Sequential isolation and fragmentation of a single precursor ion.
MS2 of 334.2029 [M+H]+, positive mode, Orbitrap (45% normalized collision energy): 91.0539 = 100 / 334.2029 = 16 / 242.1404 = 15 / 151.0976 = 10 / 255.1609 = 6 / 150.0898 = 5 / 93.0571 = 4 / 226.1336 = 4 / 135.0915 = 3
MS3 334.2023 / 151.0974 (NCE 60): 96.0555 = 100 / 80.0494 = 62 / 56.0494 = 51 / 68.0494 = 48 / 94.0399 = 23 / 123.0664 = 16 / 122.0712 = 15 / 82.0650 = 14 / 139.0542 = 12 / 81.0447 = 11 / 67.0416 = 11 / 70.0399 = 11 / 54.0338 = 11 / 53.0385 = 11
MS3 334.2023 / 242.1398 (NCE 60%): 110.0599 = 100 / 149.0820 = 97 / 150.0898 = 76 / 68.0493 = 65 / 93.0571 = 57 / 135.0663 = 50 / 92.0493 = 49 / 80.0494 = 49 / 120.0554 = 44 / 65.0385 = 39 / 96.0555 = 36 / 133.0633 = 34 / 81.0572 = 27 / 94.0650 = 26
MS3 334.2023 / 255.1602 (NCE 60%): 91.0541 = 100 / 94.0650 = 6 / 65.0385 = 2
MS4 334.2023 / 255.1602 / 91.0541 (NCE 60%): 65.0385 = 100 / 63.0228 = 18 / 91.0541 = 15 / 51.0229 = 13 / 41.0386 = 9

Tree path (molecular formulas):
C20H24N5+, minus C13H13N gives C7H11N4+
C20H24N5+, minus C7H8 gives C13H16N5+
C20H24N5+, minus C5H5N gives C15H19N4+, minus C8H12N4 gives C7H7+
Provide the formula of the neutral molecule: C20H23N5
Please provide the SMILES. c1ccc(Cn2cnnc2C2CCCN(Cc3ccccn3)C2)cc1
Q: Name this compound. 3-(4-benzyl-4H-1,2,4-triazol-3-yl)-1-(2-pyridylmethyl)piperidine
